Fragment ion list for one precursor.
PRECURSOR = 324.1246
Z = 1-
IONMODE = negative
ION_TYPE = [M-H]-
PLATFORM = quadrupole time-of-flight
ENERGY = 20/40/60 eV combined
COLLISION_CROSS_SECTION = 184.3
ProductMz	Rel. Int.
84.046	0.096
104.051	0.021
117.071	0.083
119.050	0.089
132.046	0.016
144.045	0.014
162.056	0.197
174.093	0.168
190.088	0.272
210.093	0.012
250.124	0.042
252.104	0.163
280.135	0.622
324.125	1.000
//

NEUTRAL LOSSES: CO2 (carbon dioxide) to 280.135
FORMULA: C19H19NO4
SMILES: O=C(O)c1ccc(CNC(=O)C2CCOC2c2ccccc2)cc1
